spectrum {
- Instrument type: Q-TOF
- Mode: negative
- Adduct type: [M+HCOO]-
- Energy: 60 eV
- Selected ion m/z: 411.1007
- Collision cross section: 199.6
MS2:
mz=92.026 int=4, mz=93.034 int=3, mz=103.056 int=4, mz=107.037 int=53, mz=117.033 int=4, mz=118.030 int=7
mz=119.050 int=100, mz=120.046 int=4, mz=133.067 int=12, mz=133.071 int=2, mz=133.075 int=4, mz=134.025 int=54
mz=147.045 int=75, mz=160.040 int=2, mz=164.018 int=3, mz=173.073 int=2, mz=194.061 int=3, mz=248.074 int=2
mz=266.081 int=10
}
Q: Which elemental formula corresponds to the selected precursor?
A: C21H19N2O5S-
Q: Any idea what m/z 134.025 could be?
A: C7H4NO2-
Q: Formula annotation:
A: C20H18N2O3S
Q: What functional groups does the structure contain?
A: amide, benzene ring, thiazole
Q: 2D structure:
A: O=C(Nc1cccc(OCc2cscn2)c1)C1COc2ccccc2C1
Q: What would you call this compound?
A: N-{3-[(1,3-thiazol-4-yl)methoxy]phenyl}-3,4-dihydro-2H-1-benzopyran-3-carboxamide
